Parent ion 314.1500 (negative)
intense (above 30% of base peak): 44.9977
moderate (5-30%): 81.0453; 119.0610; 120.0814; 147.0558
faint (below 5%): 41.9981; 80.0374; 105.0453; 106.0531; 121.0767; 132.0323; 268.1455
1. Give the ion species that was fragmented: [M+HCOO]-
2. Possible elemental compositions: C11H19F4N3 (+1.1 ppm), C16H19N3O (-3.8 ppm), C8H21ClFN7 (-4.8 ppm); 6 CHNOPSFCl formulas within 5 ppm
3. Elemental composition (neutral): C16H19N3O
4. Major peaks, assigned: 120.0814 C8H10N-, 119.0610 C7H7N2-, 81.0453 C4H5N2-
5. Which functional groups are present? amide; benzene ring; imidazole
6. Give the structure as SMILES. Cc1ccc(NC(=O)C2CC2c2cncn2C)cc1C
7. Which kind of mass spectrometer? Orbitrap ID-X
8. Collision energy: NCE 60
